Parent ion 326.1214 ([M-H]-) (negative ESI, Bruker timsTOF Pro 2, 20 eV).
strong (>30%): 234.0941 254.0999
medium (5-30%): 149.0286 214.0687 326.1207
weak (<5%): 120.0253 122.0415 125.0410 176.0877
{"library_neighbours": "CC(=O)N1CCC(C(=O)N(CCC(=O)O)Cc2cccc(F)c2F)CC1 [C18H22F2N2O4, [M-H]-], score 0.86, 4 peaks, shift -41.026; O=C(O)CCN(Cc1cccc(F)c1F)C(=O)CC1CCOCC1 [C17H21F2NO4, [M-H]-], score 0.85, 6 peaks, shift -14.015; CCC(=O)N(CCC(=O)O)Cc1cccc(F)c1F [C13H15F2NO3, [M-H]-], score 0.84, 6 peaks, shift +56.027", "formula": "C16H19F2NO4", "fragments": "254.0999 C13H14F2NO2-, 234.0941 C13H13FNO2-, 214.0687 C10H10F2NO2-, 149.0286 C8H4FNO-", "rdbe": "7", "smiles": "O=C(O)CCN(Cc1cccc(F)c1F)C(=O)C1CCCOC1"}
